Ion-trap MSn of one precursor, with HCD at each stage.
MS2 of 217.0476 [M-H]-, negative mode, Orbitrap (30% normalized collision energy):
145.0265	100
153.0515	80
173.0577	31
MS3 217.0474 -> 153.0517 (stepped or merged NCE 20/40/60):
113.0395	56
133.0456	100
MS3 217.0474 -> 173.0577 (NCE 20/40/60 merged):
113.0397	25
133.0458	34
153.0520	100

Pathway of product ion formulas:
C10H8F3O2- -(CHFO2)-> C9H7F2-
C10H8F3O2- -(CO2)-> C9H8F3-
Q: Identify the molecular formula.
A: C10H9F3O2
Q: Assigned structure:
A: FC(F)(F)c1ccc(C(C)C(=O)O)cc1
